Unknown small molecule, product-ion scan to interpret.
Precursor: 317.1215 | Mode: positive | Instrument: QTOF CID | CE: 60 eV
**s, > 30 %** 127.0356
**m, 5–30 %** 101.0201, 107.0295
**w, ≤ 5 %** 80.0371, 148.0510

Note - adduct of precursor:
[M+H]+
Neutral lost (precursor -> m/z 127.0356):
C9H10N4O
Composition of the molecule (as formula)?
C16H14F2N4O
Substructures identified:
aniline nitrogen; benzene ring; pyrimidine; aryl fluoride
Which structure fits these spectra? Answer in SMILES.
Cc1noc2ncnc(N(Cc3c(F)cccc3F)C3CC3)c12
Which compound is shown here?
N-cyclopropyl-N-[(2,6-difluorophenyl)methyl]-3-methyl-[1,2]oxazolo[5,4-d]pyrimidin-4-amine
